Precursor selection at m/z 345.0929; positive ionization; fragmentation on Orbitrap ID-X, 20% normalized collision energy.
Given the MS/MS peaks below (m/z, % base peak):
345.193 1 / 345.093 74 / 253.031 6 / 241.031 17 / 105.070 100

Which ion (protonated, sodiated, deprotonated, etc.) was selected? [M+H]+. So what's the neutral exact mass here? 344.0862. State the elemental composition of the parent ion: C17H18ClN4S+. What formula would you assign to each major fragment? 253.031 C10H10ClN4S+, 241.031 C9H10ClN4S+, 105.070 C8H9+. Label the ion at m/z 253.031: C10H10ClN4S+. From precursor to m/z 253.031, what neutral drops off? C7H8. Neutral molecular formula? C17H17ClN4S. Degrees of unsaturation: 11. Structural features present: thioether, benzene ring, aryl chloride. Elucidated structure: Cc1ccccc1CSc1nnc(Cc2ccc(Cl)cc2)n1N.
